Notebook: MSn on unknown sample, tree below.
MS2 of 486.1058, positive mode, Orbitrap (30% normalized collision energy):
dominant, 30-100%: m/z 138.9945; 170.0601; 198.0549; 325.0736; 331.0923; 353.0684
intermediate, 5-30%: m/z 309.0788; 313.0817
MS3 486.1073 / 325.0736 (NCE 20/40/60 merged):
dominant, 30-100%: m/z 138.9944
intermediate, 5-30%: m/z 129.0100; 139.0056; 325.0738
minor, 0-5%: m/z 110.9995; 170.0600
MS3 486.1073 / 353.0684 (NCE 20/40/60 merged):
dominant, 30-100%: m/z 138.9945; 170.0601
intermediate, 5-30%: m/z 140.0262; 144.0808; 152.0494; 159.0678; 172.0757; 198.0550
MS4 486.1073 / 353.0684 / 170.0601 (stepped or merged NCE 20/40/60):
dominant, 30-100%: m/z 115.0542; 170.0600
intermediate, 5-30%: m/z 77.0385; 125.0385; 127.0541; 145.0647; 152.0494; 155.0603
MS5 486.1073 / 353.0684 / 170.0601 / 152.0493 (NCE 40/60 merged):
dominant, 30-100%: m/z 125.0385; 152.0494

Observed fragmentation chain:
C23H21ClN3O7+, minus C5H7NO5 gives C18H14ClN2O2+
C23H21ClN3O7+, minus C4H7NO4 gives C19H14ClN2O3+, minus C8H6ClNO2 gives C11H8NO+, minus H2O gives C11H6N+
Adduct	[M+H]+
Formula	C23H20ClN3O7
Smiles	O=C(O)CC(NC(=O)C(Cc1cc(=O)[nH]c2ccccc12)NC(=O)c1ccc(Cl)cc1)C(=O)O
